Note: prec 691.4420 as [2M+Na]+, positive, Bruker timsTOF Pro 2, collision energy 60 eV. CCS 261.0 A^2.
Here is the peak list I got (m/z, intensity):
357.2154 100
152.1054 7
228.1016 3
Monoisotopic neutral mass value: 334.2256. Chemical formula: C19H30N2O3. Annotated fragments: 357.2154 C19H30N2NaO3+; 152.1054 C7H15NNaO+. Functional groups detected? methoxy, urea, benzene ring, piperidine. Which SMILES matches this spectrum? Cc1cc(OCCC)ccc1CNC(=O)N1CCCC(COC)C1.
